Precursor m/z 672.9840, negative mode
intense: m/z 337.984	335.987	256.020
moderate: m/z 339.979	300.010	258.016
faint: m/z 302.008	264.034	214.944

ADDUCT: [2M-H]-
FORMULA: C12H13Cl2NO4S
RDBE: 6
SMILES: O=C(O)CN(C(=O)c1cc(Cl)sc1Cl)C1CCOCC1
NAME: 2-[1-(2,5-dichlorothiophen-3-yl)-N-(oxan-4-yl)formamido]acetic acid
INSTRUMENT: Bruker timsTOF Pro 2
COLLISION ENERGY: 20/40/60 eV combined
CCS: 255.6
